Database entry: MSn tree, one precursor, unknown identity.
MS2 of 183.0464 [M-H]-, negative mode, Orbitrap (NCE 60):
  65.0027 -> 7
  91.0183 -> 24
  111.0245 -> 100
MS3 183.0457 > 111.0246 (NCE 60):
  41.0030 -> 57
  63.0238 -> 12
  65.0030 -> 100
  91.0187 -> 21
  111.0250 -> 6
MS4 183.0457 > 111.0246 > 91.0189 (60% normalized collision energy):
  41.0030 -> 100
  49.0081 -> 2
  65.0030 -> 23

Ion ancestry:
C9H8FO3- -(C3H4O2)-> C6H4FO- -(FH)-> C6H3O-
Formula	C9H9FO3
Name	2-(2-fluorophenoxy)propanoic acid
Smiles	CC(Oc1ccccc1F)C(=O)O
